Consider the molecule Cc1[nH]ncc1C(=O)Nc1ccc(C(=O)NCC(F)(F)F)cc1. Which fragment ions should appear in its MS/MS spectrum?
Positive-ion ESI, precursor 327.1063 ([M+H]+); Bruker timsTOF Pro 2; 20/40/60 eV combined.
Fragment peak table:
strong (>30%): 327.1073 109.0402
medium (5-30%): 228.0774 202.0978 120.0450 94.0658
weak (<5%): 219.0749 106.0104 92.0502 83.0609 82.0296 77.0392
Ion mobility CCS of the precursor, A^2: 181.9
